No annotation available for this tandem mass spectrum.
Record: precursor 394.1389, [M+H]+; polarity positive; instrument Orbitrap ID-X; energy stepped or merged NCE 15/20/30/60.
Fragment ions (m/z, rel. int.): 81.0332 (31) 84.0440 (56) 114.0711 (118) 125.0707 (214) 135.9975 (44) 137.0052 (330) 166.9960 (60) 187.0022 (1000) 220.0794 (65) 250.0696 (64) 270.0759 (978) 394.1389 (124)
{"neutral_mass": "393.1323", "precursor_ion": "C19H22F2N3O2S+", "fragments": "270.0759 C13H14F2NOS+; 250.0696 C13H13FNOS+; 220.0794 C12H14NOS+; 187.0022 C8H5F2OS+; 166.9960 C8H4FOS+; 137.0052 C7H5OS+; 125.0707 C6H9N2O+; 84.0440 C4H6NO+", "formula": "C19H21F2N3O2S", "rdbe": "10", "groups": "amide, thioether, benzene ring, piperidine, pyrimidine", "smiles": "Cc1cc(OC2CCCN(C(=O)c3ccccc3SC(F)F)C2)nc(C)n1"}
